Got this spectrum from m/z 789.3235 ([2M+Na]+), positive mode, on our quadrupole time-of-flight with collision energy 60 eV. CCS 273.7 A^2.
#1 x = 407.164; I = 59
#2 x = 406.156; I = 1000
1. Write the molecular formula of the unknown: C21H25N3O2S
